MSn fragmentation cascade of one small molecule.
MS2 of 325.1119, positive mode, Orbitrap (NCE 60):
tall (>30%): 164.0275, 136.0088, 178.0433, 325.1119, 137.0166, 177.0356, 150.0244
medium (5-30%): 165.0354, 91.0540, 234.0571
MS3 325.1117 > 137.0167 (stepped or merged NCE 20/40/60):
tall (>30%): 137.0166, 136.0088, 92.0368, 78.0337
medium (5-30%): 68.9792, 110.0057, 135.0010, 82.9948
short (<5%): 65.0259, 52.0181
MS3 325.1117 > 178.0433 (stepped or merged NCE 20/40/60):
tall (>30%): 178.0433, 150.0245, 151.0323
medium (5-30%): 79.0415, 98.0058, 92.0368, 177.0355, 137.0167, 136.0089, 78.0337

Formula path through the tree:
C17H17N4OS+ -(C11H12N2O)-> C6H5N2S+
C17H17N4OS+ -(C9H9NO)-> C8H8N3S+
What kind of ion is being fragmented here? [M+H]+
Candidate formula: C17H16N4OS
Annotated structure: O=C1CN(c2nc3cnccc3s2)CCN1Cc1ccccc1
